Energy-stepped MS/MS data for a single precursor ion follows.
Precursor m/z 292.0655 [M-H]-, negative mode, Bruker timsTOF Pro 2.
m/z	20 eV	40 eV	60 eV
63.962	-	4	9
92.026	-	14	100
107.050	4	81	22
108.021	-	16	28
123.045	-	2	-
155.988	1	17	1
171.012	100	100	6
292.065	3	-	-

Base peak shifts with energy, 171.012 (C7H7O3S-) first, then 92.026 (C6H4O-) at the top of the ramp.
{"fragments": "171.012 C7H7O3S-, 155.988 C6H4O3S-, 107.050 C7H7O-, 92.026 C6H4O-", "formula": "C14H15NO4S", "smiles": "COc1ccc(S(=O)(=O)Nc2ccc(C)cc2O)cc1"}
